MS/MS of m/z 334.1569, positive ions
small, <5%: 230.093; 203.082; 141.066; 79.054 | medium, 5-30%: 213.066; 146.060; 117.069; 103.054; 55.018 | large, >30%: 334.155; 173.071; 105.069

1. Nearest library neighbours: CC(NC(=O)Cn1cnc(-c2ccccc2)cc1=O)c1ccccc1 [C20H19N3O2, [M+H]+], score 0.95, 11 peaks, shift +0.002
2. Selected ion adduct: [M+H]+
3. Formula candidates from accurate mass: C10H20FN9OS (+0.2 ppm), C11H26Cl2FN5O (-0.7 ppm), C14H24ClF4NO (+4.1 ppm), C17H23N3O2S (-4.4 ppm); 24 CHNOPSFCl formulas within 5 ppm
4. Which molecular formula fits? C17H23N3O2S
5. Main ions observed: 173.071 C10H9N2O+, 141.066 C6H9N2O2+, 79.054 C6H7+, 55.018 C3H3O+
6. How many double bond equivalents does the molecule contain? 8
7. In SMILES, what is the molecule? CCCCN1C(=O)C(CC(=O)NCC)SC1=Nc1ccccc1
8. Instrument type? Orbitrap ID-X
9. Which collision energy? stepped or merged NCE 20/45/60
